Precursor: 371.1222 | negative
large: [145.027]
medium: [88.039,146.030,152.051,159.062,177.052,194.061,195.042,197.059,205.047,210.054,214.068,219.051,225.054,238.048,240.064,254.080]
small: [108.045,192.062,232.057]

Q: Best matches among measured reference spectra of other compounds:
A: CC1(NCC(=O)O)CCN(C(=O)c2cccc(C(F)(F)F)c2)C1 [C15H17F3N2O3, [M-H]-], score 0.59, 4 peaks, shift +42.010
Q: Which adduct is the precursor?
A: [M-H]-
Q: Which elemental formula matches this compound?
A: C17H19F3N2O4
Q: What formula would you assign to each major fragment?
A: 219.051 C12H7F2NO-, 145.027 C7H4F3-, 88.039 C3H6NO2-
Q: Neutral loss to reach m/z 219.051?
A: C5H11FNO3
Q: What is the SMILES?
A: FC(F)(F)c1ccc(C2C(C(=O)N(C)CC(=O)O)CCC(=O)N2C)cc1
Q: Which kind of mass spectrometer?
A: Bruker timsTOF Pro 2
Q: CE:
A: 60 eV
Q: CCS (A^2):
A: 183.1
